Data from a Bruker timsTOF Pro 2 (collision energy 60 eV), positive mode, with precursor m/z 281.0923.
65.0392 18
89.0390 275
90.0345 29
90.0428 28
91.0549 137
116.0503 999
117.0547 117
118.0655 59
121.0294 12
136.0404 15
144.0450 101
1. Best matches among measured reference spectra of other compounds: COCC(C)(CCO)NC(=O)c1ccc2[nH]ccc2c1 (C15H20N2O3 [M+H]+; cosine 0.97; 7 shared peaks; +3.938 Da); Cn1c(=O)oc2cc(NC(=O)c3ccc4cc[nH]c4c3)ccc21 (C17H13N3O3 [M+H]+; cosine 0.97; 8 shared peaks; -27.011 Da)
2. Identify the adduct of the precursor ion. [M+H]+
3. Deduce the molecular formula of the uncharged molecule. C16H12N2O3
4. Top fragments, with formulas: 144.0450 C9H6NO+, 118.0655 C8H8N+, 116.0503 C8H6N+, 89.0390 C7H5+
5. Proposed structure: O=C(O)c1cccc(NC(=O)c2ccc3[nH]ccc3c2)c1
6. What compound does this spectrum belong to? 3-(1H-indole-5-amido)benzoic acid
